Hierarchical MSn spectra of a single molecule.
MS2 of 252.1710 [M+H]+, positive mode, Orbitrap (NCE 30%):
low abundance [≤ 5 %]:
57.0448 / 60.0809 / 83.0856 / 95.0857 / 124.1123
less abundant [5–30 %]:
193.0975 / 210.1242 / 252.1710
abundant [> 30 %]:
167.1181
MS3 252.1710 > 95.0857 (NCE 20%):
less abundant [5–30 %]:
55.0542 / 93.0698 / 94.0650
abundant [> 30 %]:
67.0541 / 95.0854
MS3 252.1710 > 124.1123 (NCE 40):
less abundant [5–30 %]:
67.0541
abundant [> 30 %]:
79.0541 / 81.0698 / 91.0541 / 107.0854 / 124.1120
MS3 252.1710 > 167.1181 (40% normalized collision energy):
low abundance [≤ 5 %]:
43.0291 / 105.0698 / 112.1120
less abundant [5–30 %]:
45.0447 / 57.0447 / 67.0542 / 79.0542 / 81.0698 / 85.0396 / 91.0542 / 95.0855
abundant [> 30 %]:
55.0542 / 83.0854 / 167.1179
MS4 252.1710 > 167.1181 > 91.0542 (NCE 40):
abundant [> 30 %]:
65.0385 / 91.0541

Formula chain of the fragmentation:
C13H22N3O2+ -(C5H8N2O2)-> C8H14N+
C13H22N3O2+ -(C4H7NO)-> C9H15N2O+
State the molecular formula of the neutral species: C13H21N3O2. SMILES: N(C(=O)NC(C)C)c1cc(C2(C)CCCC2)on1.
